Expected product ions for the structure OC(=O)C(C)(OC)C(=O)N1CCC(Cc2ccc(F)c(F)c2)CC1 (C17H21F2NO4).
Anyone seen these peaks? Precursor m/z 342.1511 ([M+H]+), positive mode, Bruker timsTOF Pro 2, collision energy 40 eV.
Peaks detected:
High (30-100%): m/z 210.110 268.152
Mid (5-30%): m/z 103.040 127.036 153.052 212.126 296.146
Low (0-5%): m/z 82.066
